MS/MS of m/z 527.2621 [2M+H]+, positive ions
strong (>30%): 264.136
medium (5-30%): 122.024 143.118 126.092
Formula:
C13H17N3O3
Write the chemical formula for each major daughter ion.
264.136 C13H18N3O3+, 143.118 C7H15N2O+, 126.092 C7H12NO+, 122.024 C6H4NO2+
Structure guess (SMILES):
NC(=O)CC1CCN(C(=O)c2ccc(O)nc2)CC1
Instrument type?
Bruker timsTOF Pro 2
Energy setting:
stepped 20/40/60 eV
CCS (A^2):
214.8
